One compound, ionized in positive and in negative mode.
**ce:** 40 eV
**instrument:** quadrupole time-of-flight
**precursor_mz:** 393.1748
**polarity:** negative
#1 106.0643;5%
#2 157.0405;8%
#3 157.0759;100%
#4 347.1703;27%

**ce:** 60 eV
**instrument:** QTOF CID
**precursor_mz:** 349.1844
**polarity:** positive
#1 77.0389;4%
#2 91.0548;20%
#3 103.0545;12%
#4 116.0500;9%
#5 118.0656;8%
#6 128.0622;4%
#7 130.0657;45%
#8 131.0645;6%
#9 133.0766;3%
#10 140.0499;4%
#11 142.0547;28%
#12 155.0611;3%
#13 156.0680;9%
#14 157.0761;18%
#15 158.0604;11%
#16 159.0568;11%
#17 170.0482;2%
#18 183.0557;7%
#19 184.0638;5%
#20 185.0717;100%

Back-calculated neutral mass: 348.1766 from 393.1748 as [M+HCOO]-; 348.1771 from 349.1844 as [M+H]+.
Neutral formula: C18H22F2N4O. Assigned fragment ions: from the [M+H]+ precursor, 185.0717 C11H9N2O+; 159.0568 C9H7N2O+; 157.0761 C10H9N2+; 156.0680 C10H8N2+; 142.0547 C6H7FN2O+. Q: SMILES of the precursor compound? Cc1ccccc1-n1cc(C(=O)NC2CCN(CC(F)F)CC2)cn1.
